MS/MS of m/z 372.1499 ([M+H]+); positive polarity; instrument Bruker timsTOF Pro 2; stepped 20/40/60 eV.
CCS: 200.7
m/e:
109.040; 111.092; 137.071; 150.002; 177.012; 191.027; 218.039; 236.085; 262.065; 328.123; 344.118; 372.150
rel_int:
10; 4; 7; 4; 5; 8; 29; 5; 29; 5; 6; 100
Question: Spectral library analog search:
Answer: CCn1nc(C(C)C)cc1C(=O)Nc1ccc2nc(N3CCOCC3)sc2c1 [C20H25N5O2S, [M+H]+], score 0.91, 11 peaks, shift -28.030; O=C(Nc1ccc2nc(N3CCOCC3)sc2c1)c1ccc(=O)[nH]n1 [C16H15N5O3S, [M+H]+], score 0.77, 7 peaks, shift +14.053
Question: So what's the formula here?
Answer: C18H21N5O2S
Question: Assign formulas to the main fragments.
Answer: 262.065 C12H12N3O2S+, 218.039 C10H8N3OS+, 109.040 C5H5N2O+
Question: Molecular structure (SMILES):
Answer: CCn1nc(C)cc1C(=O)Nc1ccc2nc(N3CCOCC3)sc2c1
